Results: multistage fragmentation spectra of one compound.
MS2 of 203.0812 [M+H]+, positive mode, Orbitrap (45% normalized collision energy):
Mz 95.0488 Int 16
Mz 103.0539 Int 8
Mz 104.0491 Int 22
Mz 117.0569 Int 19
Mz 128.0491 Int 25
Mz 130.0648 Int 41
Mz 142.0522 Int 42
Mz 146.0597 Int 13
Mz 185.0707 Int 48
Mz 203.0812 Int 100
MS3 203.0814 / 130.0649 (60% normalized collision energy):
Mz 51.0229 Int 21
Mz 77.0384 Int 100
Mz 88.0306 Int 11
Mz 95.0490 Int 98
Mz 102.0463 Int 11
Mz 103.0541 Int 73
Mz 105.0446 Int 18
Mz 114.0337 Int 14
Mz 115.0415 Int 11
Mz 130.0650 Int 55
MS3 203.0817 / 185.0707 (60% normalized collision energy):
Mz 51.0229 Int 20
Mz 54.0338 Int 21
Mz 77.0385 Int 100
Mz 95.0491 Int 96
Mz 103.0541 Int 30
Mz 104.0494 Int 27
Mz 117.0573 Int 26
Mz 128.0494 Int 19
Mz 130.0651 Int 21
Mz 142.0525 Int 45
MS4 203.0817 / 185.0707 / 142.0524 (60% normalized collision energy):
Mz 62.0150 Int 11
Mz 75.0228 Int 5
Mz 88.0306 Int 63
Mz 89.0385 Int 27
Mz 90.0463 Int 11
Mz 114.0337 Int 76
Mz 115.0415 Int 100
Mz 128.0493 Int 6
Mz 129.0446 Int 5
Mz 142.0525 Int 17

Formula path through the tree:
C11H11N2O2+, minus H2O gives C11H9N2O+, minus C2H3O gives C9H6N2+
1. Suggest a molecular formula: C11H10N2O2
2. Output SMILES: Cc1cn(-c2ccccc2)nc1C(=O)O
